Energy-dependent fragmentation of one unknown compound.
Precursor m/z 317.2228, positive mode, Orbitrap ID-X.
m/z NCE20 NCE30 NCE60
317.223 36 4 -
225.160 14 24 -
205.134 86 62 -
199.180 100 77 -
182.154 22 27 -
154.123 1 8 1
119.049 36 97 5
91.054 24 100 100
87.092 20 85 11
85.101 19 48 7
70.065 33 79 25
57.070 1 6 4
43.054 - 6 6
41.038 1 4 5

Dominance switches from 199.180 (C11H23N2O+) to 91.054 (C7H7+) across the collision energy range.
ADDUCT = [M+H]+
FRAGMENTS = 225.160 C12H21N2O2+, 205.134 C12H17N2O+, 199.180 C11H23N2O+, 182.154 C11H20NO+, 119.049 C8H7O+, 91.054 C7H7+, 87.092 C4H11N2+, 85.101 C6H13+
FORMULA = C19H28N2O2
SMILES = CC(C)CC(C)C(=O)NC1CCN(C(=O)C2C=CC=CC=C2)C1
